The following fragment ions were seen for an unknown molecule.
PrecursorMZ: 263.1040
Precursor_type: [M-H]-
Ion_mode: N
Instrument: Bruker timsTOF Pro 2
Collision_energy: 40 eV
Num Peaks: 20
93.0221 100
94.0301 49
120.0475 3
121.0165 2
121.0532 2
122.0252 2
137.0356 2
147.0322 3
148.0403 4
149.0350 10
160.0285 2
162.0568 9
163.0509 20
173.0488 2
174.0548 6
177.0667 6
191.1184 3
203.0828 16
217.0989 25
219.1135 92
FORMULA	C13H16N2O4
SMILES	CC1CC(C(=O)O)CCN1C(=O)c1cncc(O)c1
